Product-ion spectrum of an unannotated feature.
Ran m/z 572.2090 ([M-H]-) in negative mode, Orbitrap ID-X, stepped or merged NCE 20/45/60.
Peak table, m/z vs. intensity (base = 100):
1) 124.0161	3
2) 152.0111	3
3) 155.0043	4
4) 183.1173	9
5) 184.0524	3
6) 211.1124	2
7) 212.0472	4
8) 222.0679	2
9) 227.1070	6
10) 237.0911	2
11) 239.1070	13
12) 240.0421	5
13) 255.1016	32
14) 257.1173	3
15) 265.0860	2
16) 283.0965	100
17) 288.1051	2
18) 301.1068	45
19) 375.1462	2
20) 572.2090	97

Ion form [M-H]-; neutral M computed as 572.2090 + 1.0073 = 573.2163.
Elemental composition C33H35NO6S (-3.9 ppm, RDBE 17), picked from 254 formulas within 5 ppm.
Peak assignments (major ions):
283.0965 C17H15O4-, loss of C16H19NO2S
255.1016 C16H15O3-, loss of C17H19NO3S
240.0421 C14H8O4-, loss of C19H26NO2S
239.1070 C16H15O2-, loss of C17H19NO4S
227.1070 C15H15O2-, loss of C18H19NO4S
212.0472 C13H8O3-, loss of C20H26NO3S
155.0043 C6H5NO2S-, loss of C27H29O4
Compound: TW-37. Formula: C33H35NO6S. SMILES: c1(S(=O)(=O)c2ccccc2C(C)(C)C)ccc(NC(=O)c2cc(Cc3ccccc3C(C)C)c(O)c(O)c2O)cc1.
